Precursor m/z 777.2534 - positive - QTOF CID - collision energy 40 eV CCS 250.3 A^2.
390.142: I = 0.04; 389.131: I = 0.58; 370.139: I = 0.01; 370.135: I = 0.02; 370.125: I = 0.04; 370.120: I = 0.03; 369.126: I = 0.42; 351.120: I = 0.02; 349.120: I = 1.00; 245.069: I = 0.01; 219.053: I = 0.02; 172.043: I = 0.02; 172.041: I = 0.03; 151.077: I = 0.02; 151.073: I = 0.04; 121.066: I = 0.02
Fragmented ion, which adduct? [2M+H]+
Neutral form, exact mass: 388.1235
Composition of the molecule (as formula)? C20H18F2N2O4
Give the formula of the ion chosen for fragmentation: C40H37F4N4O8+
Proposed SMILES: c1ccc2c(C(=O)NCCc3ccc(OC)c(OC(F)F)c3)c[nH]c(=O)c2c1
Which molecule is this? N-{2-[3-(difluoromethoxy)-4-methoxyphenyl]ethyl}-1-oxo-1,2-dihydroisoquinoline-4-carboxamide
